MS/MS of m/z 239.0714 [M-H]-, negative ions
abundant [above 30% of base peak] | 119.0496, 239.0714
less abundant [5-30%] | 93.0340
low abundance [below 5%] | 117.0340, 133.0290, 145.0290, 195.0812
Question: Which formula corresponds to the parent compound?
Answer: C15H12O3
Question: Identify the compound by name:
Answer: 2-hydroxyflavanone
Question: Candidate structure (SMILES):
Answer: O=C1CC(O)(c2ccccc2)Oc2ccccc21
Question: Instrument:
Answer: Orbitrap ID-X
Question: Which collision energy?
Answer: merged NCE 20/30/60
